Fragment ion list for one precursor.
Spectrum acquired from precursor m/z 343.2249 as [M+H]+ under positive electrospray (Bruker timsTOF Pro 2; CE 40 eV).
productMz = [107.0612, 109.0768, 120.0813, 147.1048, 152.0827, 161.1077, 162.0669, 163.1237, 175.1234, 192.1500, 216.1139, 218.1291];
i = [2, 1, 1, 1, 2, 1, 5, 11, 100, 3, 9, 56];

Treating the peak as [M+H]+ leaves a neutral of 343.2249 - 1.0073 = 342.2176 Da.
Even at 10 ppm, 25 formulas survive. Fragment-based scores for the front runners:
C15H27FN6O2 -1.0 ppm, 71%
C10H28ClFN10 +1.5 ppm, 91%
C18H26N6O +2.4 ppm, 100%
C16H31N4O2P -2.5 ppm, 64%
C15H30N6OS -7.5 ppm, 64%
Assigned: C18H26N6O; ppm error +2.4; rings + double bonds 9.
Main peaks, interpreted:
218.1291 C12H16N3O+, loss of C6H11N3
216.1139 C12H14N3O+, loss of C6H13N3
175.1234 C11H15N2+, loss of C7H12N4O
163.1237 C10H15N2+, loss of C8H12N4O
162.0669 C8H8N3O+, loss of C10H19N3
Annotation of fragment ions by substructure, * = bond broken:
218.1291 *C(=O)NCc1ccc(N2CCCCC2)nc1
216.1139 *C(=O)NCc1ccc(N2CCCCC2)nc1
175.1234 *Cc1ccc(N2CCCCC2)nc1
163.1237 *c1ccc(N2CCCCC2)nc1
The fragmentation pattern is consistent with Cn1cc(CCNC(=O)NCc2ccc(N3CCCCC3)nc2)cn1, formula C18H26N6O.
